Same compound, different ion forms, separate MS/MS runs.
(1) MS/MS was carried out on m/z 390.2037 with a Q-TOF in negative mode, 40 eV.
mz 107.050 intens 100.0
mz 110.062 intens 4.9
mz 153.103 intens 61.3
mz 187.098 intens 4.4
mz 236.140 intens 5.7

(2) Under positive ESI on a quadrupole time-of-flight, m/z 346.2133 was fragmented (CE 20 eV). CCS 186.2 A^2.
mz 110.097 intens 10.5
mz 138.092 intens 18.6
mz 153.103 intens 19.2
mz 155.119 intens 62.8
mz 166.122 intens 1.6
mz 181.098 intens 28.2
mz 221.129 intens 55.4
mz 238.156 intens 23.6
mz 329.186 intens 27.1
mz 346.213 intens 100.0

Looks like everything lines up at 345.2055 from 390.2037 as [M+HCOO]-, 345.2060 from 346.2133 as [M+H]+ neutral.
Q: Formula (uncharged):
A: C19H27N3O3
Q: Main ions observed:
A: from the [M+HCOO]- precursor, 236.140 C12H18N3O2-, 153.103 C8H13N2O-, 110.062 C6H8NO-, 107.050 C7H7O-
Q: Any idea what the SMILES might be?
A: Cc1cccc(OCC(C)NC(=O)N2CC3CCCC3(C(N)=O)C2)c1
